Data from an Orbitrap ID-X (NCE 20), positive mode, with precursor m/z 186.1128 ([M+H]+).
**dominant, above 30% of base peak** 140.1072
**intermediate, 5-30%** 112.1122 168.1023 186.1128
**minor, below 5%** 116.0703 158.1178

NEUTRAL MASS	185.1052
PRECURSOR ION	C9H16NO3+
FRAGMENTS	168.1023 C9H14NO2+, 140.1072 C8H14NO+, 112.1122 C7H14N+
NEUTRAL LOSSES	H2O (water) to 168.1023, CH2O2 (formic acid (or H2O + CO)) to 140.1072
FORMULA	C9H15NO3
RDBE	3
GROUPS	carboxylic acid; lactam
NAME	2-(2-oxoazocan-1-yl)acetic acid
SMILES	O=C(O)CN1CCCCCCC1=O
